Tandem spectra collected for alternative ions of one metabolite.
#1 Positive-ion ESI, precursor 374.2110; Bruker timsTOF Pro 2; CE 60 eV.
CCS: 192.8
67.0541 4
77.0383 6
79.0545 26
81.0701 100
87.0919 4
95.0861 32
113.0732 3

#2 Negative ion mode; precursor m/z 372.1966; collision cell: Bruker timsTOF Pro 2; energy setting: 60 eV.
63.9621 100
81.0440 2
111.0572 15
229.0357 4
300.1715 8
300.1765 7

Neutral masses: 373.2037 from 374.2110 as [M+H]+; 373.2039 from 372.1966 as [M-H]-.
- Empirical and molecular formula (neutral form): C17H31N3O4S
- What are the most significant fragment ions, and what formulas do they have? from the [M-H]- precursor, 300.1765 C14H26N3O2S-; 111.0572 C5H7N2O-; 63.9621 O2S-
- Which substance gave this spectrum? ethyl 4-({1,7,7-trimethylbicyclo[2.2.1]heptan-2-yl}sulfamoyl)piperazine-1-carboxylate
- Can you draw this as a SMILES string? CCOC(=O)N1CCN(S(=O)(=O)NC2CC3CCC2(C)C3(C)C)CC1
